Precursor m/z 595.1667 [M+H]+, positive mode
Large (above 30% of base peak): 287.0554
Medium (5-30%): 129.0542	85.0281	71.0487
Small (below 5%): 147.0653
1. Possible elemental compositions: C22H31ClF4N2O10 (-1.5 ppm), C27H30O15 (+1.6 ppm), C27H29F3N4O4S2 (+2.0 ppm), C25H26F4N8OS2 (-2.2 ppm), C21H31FN6O9S2 (+2.7 ppm); 450 CHNOPSFCl formulas within 5 ppm
2. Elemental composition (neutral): C27H30O15
3. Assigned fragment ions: 287.0554 C15H11O6+; 129.0542 C6H9O3+; 85.0281 C4H5O2+
4. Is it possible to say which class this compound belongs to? Phenylpropanoids and polyketides > Flavonoids > Flavonoid glycosides
5. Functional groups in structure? phenol; alcohol; glycoside; benzene ring
6. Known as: Nicotiflorin
7. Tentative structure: Oc1ccc(-c2oc3cc(O)cc(O)c3c(=O)c2OC2OC(COC3OC(C)C(O)C(O)C3O)C(O)C(O)C2O)cc1
8. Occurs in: Ginkgo biloba, Camellia sinensis and others
9. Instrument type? Orbitrap ID-X
10. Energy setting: 20% (normalized)
